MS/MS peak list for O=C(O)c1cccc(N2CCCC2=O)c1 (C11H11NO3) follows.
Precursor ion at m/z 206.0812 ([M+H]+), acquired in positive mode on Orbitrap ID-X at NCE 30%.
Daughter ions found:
Low abundance [<5%]	117.0695 [C9H9+],206.0810 [C11H12NO3+]
Less abundant [5-30%]	160.0753 [C10H10NO+],178.0860 [C10H12NO2+]
Abundant [>30%]	188.0703 [C11H10NO2+]
